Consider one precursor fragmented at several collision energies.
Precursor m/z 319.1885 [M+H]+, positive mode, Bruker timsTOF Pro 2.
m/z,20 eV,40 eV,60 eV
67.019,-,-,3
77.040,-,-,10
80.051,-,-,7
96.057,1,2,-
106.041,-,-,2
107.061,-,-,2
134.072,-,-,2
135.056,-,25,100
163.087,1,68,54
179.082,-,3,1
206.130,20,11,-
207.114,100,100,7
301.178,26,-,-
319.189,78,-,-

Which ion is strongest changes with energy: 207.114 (C11H15N2O2+) at the low end, 135.056 (C7H7N2O+) at the high end.
Q: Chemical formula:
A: C15H22N6O2
Q: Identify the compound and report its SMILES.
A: CCn1nc(C(=O)NCc2nc(C)n[nH]2)c2c1C(C)OC(C)C2
